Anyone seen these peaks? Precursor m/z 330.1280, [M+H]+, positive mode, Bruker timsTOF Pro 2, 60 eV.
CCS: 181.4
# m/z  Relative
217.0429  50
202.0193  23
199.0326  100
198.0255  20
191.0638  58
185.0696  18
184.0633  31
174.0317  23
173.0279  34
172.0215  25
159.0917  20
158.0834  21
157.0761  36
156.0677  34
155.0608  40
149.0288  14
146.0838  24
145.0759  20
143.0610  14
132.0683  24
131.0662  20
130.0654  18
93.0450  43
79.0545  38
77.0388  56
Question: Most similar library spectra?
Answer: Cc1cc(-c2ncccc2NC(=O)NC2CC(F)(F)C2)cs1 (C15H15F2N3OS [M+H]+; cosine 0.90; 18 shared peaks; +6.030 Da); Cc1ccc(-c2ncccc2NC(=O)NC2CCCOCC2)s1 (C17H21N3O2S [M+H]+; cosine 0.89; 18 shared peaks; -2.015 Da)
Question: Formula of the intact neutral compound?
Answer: C17H19N3O2S
Question: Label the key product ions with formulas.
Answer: 217.0429 C11H9N2OS+; 199.0326 C11H7N2S+; 191.0638 C10H11N2S+; 184.0633 C11H8N2O+; 173.0279 C10H7NS+; 93.0450 C5H5N2+; 79.0545 C6H7+; 77.0388 C6H5+
Question: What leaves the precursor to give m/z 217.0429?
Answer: C6H11NO
Question: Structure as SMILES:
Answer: Cc1cc(-c2ncccc2NC(=O)NC2C=CC(CO)C2)cs1
